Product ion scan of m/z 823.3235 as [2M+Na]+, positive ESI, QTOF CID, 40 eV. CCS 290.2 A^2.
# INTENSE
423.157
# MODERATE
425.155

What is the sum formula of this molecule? C21H25ClN4O2. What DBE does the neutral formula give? 11.
